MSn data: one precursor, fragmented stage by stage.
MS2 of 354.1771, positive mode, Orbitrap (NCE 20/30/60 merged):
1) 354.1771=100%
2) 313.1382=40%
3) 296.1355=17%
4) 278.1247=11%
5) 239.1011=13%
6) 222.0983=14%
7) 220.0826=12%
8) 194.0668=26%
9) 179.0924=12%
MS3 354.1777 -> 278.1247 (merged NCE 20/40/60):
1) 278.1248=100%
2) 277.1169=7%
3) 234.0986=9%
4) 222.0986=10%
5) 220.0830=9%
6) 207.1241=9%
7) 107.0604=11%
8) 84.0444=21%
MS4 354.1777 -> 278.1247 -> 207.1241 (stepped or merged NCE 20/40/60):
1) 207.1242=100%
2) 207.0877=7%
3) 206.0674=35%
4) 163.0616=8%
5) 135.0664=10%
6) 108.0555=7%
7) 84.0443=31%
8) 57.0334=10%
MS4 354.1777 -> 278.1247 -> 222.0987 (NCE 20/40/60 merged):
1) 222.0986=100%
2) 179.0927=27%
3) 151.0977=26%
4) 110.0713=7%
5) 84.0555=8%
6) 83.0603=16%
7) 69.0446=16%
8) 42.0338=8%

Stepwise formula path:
C15H24N5O5+ -(C3H8O2)-> C12H16N5O3+ -(C3H4O)-> C9H12N5O2+
{"adduct": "[M+H]+", "formula": "C15H23N5O5", "smiles": "C=CCOCC(O)Cn1c(NCC(C)O)nc2c1c(=O)[nH]c(=O)n2C", "name": "7-(3-(allyloxy)-2-hydroxypropyl)-8-((2-hydroxypropyl)amino)-3-methyl-1H-purine-2,6(3H,7H)-dione"}
